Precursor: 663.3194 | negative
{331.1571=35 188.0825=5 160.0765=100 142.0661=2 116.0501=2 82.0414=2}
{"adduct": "[2M-H]-", "formula": "C20H20N4O", "rdbe": "13", "groups": "amide, benzene ring", "smiles": "Cc1nc(C(NC(=O)C2CC2c2ccccc2)c2ccccc2)n[nH]1", "instrument": "Bruker timsTOF Pro 2", "collision_energy": "60 eV", "ccs": "260.0"}
